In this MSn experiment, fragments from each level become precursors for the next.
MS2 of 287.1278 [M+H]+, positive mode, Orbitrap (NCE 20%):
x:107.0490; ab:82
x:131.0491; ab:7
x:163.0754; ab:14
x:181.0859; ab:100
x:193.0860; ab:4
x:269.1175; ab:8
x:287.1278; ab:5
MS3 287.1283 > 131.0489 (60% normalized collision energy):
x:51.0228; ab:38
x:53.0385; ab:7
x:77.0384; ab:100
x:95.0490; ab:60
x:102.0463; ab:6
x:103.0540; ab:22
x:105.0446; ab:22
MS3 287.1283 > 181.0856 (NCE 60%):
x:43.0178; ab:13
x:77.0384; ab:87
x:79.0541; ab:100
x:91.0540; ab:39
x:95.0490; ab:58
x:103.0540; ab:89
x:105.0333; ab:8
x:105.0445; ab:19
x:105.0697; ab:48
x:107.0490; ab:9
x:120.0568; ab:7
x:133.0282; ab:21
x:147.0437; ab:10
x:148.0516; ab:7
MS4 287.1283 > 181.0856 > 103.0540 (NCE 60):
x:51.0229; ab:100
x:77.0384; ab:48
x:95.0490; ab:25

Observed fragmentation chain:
C17H19O4+ -(C8H12O3)-> C9H7O+
C17H19O4+ -(C7H6O)-> C10H13O3+ -(C2H6O3)-> C8H7+
{"formula": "C17H18O4", "class": "Linear 1,3-diarylpropanoids", "smiles": "COc1cccc(OC)c1C(=O)CCc1ccc(O)cc1"}
